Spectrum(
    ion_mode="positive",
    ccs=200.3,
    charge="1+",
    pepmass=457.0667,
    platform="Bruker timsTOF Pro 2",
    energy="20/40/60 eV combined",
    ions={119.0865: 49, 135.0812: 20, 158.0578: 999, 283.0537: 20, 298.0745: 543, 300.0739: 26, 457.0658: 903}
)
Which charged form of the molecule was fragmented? [M+Na]+
Formula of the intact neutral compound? C20H19FN2O4S2
Which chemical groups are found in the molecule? amide; methoxy; aniline nitrogen; sulfonamide; benzene ring; thiophene; aryl fluoride
Proposed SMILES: COc1ccccc1N(CC(=O)NCc1cccs1)S(=O)(=O)c1ccc(F)cc1
